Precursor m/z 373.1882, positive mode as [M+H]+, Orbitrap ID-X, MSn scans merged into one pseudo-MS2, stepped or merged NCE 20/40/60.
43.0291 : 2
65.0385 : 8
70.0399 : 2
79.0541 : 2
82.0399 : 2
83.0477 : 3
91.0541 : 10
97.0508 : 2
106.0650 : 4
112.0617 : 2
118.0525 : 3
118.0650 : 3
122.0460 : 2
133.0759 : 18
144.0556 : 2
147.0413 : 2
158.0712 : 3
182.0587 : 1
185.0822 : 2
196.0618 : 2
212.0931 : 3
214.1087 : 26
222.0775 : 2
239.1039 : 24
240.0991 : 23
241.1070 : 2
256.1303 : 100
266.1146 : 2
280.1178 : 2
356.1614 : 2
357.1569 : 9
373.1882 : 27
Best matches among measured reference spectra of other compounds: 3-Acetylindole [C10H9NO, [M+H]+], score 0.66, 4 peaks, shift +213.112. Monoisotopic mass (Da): 372.1811. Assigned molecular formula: C20H20N8. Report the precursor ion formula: C20H21N8+. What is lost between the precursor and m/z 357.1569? CH4. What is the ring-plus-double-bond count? 15. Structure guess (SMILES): Cc1ccc(Nc2nc3c(N)nnc(N)c3nc2Nc2ccc(C)cc2)cc1. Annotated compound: GNF-Pf-285.
